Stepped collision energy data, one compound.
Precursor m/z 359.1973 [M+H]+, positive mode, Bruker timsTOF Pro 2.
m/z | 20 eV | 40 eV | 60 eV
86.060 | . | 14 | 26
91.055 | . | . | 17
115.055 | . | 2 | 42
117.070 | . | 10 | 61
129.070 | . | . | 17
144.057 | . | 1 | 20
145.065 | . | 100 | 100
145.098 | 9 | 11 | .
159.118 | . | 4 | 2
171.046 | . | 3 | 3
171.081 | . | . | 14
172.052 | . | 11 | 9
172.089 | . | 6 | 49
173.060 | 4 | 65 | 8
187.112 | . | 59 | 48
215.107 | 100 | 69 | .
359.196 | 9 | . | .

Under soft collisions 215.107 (C14H15O2+) leads; under hard collisions 145.065 (C10H9O+) leads.
fragments	215.107 C14H15O2+, 187.112 C13H15O+, 173.060 C11H9O2+, 172.089 C12H12O+, 172.052 C11H8O2+, 171.081 C12H11O+, 145.098 C6H13N2O2+, 145.065 C10H9O+
formula	C20H26N2O4
smiles	c1oc2cc(C)c(C(C)C)cc2c1CC(=O)N1CCOC(C(=O)NC)C1
